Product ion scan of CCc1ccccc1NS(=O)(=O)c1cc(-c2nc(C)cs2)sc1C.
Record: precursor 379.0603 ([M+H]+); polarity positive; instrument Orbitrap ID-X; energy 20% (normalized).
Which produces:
121.0880:9
195.0168:4
379.0599:100
